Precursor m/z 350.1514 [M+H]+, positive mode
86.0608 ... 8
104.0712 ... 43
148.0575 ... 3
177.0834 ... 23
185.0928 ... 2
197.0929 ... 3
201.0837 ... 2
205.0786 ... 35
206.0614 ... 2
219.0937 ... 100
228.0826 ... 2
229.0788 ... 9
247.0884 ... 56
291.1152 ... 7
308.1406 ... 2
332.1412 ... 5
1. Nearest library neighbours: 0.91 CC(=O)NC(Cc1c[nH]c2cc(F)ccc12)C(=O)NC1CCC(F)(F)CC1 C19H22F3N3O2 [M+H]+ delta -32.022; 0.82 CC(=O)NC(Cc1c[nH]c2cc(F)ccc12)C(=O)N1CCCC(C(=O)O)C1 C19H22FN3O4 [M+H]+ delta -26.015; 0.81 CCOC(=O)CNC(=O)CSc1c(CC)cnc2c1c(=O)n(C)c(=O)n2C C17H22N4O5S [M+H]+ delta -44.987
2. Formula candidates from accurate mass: C17H26ClF2NS (-0.4 ppm), C17H20FN3O4 (+1.0 ppm), C14H27ClF3NOS (-3.6 ppm), C11H21FN7O3P (+3.9 ppm), C9H25ClFN7O2S (-6.2 ppm); 60 CHNOPSFCl formulas within 10 ppm
3. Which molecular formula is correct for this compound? C17H20FN3O4
4. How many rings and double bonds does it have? 9
5. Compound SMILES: CC(=O)NC(Cc1c[nH]c2cc(F)ccc12)C(=O)NCC(C)C(=O)O
6. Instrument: Bruker timsTOF Pro 2
7. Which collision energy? 20 eV
8. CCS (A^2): 178.3
